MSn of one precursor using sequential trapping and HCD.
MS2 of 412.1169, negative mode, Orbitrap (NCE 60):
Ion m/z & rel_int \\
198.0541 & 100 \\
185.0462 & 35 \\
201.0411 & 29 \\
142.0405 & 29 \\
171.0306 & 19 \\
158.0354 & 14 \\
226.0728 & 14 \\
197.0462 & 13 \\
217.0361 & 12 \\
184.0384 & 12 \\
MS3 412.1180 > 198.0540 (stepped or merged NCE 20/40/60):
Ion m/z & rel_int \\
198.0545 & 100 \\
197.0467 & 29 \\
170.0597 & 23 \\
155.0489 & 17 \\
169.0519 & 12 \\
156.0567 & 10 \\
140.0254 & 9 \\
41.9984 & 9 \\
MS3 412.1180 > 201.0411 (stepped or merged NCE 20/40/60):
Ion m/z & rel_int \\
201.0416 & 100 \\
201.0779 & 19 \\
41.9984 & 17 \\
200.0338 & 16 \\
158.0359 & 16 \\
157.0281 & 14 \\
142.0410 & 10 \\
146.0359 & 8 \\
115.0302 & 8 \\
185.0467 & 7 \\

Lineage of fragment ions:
C20H19ClN5O3- -(C11H14ClNO)-> C9H5N4O2-
1. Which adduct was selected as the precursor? [M-H]-
2. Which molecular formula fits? C20H20ClN5O3
3. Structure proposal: CC(c1ccccc1Cl)N1CCN(c2cc3nc[nH]c(=O)c3cc2[N+](=O)[O-])CC1
